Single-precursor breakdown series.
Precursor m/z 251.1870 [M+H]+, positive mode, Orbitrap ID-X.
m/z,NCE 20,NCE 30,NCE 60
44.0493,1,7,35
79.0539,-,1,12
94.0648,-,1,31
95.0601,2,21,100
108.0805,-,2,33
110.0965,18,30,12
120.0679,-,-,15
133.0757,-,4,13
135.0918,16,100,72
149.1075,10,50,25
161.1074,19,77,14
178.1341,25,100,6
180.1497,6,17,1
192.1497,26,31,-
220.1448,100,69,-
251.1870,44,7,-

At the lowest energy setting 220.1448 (C12H18N3O+) is the base peak; at the highest, 95.0601 (C5H7N2+) is.
1. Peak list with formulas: 220.1448 C12H18N3O+, 192.1497 C11H18N3+, 180.1497 C10H18N3+, 178.1341 C10H16N3+, 161.1074 C10H13N2+, 149.1075 C9H13N2+, 135.0918 C8H11N2+, 133.0757 C8H9N2+
2. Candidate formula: C13H22N4O
3. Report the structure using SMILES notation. CC(=O)NCC1CCCN(C)C1c1cnn(C)c1
